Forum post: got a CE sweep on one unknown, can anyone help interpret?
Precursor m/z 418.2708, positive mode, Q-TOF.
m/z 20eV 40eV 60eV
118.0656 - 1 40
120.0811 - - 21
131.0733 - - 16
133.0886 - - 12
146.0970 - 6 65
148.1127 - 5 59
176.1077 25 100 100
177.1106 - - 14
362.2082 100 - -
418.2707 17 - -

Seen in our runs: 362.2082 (C19H28N3O4+) tops the low-energy scan, 176.1077 (C11H14NO+) tops the high-energy scan.
- What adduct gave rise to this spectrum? [M+H]+
- Assign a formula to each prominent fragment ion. 362.2082 C19H28N3O4+; 176.1077 C11H14NO+; 148.1127 C10H14N+; 146.0970 C10H12N+; 133.0886 C9H11N+; 131.0733 C9H9N+; 120.0811 C8H10N+; 118.0656 C8H8N+
- Formula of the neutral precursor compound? C23H35N3O4
- Give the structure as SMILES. CN(Cc1ccccc1N1CCOCC1)C(=O)C1CCCN(C(=O)OC(C)(C)C)C1
